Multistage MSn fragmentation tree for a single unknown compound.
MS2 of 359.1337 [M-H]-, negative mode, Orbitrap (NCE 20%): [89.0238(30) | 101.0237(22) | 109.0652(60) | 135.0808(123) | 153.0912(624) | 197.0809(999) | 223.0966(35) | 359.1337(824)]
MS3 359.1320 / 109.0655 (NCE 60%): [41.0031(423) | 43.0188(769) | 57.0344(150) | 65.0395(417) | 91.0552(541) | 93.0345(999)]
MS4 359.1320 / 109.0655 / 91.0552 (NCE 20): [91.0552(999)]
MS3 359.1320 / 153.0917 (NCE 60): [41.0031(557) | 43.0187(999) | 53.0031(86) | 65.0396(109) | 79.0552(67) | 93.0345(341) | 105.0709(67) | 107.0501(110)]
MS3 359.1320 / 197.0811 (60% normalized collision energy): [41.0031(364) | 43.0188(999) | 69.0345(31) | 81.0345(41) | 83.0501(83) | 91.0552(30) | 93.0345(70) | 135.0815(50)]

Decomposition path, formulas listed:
C16H23O9-, minus C9H14O8 gives C7H9O-, minus H2O gives C7H7-
C16H23O9-, minus C7H10O7 gives C9H13O2-
C16H23O9-, minus C6H10O5 gives C10H13O4-
formula	C16H24O9
class	Prenol lipids / Terpene glycosides
name	8-Epideoxyloganic acid
smiles	CC1CCC2C(C(=O)O)=COC(OC3OC(CO)C(O)C(O)C3O)C12
reported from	Argylia radiata, Nepeta cataria and 6 more
